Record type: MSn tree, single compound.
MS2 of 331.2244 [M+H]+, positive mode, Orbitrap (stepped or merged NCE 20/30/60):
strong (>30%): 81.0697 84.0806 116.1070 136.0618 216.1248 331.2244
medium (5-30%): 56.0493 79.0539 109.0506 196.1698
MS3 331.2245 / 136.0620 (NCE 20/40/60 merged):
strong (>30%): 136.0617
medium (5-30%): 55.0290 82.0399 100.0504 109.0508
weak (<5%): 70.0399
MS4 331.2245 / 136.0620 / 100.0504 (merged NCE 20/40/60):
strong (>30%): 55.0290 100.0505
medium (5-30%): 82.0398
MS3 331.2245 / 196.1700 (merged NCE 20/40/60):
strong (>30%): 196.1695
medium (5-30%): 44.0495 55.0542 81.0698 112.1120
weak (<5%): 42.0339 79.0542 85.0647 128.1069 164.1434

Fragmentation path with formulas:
C17H27N6O+, minus C12H21NO gives C5H6N5+
C17H27N6O+, minus C5H5N5 gives C12H22NO+
Which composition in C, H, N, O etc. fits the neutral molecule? C17H26N6O
Structure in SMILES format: COC1CCN(C2(CNc3cncc4ncnn34)CCCC2)CC1
